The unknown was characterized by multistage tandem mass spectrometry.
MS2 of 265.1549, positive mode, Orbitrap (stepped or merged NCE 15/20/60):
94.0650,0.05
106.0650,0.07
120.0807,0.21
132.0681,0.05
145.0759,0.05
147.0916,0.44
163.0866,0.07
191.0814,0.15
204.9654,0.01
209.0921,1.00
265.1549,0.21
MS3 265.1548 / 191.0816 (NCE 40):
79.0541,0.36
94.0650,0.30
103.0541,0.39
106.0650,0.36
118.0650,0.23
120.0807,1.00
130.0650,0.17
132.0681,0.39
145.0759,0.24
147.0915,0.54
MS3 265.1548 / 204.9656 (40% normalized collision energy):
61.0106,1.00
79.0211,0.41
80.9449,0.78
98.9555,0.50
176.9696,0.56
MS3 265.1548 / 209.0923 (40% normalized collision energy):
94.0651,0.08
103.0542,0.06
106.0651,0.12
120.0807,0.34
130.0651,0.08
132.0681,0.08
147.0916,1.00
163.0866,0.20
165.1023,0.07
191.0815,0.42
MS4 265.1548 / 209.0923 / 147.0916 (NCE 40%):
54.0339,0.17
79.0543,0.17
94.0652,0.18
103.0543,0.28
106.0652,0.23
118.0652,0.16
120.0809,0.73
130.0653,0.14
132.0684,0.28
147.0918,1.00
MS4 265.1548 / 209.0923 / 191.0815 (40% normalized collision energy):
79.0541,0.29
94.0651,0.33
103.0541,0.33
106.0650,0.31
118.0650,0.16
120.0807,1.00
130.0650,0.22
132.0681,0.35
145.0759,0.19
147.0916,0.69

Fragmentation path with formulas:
C14H21N2O3+, minus C4H10O gives C10H11N2O2+
C14H21N2O3+, minus C4H8 gives C10H13N2O3+, minus CH2O3 gives C9H11N2+
C14H21N2O3+, minus C4H8 gives C10H13N2O3+, minus H2O gives C10H11N2O2+
Anyone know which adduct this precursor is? [M+H]+
Give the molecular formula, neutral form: C14H20N2O3
Connectivity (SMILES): CC(C)(C)OC(=O)N1CCc2nc(CO)ccc2C1
